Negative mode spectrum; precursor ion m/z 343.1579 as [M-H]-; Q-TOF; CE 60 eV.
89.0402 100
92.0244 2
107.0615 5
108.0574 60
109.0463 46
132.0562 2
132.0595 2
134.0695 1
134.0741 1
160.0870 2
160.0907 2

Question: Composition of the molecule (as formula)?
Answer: C18H21FN4O2
Question: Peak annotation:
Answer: 109.0463 C7H6F-; 107.0615 C6H7N2-
Question: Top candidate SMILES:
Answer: Cc1nccc(NC2COCCC2NC(=O)c2cccc(F)c2C)n1
